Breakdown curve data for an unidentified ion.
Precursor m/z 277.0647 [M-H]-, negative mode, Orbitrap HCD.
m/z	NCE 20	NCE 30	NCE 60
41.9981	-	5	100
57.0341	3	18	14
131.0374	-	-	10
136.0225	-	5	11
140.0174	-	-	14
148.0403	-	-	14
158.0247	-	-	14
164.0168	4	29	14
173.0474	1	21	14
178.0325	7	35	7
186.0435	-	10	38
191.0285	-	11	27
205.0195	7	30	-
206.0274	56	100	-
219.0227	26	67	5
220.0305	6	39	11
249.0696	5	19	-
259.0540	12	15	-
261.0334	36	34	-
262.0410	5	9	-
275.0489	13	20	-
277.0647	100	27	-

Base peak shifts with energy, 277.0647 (C13H13N2O3S-) first, then 41.9981 (CNO-) at the top of the ramp.
Question: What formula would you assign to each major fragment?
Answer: 261.0334 C12H9N2O3S-; 259.0540 C13H11N2O2S-; 249.0696 C12H13N2O2S-; 220.0305 C10H8N2O2S-; 219.0227 C10H7N2O2S-; 206.0274 C10H8NO2S-; 205.0195 C10H7NO2S-; 191.0285 C9H7N2OS-
Question: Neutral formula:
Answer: C13H14N2O3S
Question: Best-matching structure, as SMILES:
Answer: CC1(O)CN(C(=O)c2ccc3c(c2)NC(=O)CS3)C1
